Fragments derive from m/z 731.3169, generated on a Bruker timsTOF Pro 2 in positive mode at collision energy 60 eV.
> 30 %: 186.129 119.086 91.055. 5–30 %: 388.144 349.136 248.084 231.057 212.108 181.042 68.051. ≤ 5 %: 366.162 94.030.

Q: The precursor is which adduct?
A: [2M+H]+
Q: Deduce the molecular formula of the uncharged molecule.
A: C21H20FN3O2
Q: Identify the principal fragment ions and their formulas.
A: 68.051 C4H6N+
Q: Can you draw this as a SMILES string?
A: CC(Cc1ccccc1)n1cccc1C(=O)Nc1ccc(F)c(C(N)=O)c1
Q: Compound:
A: N-(3-carbamoyl-4-fluorophenyl)-1-(1-phenylpropan-2-yl)-1H-pyrrole-2-carboxamide
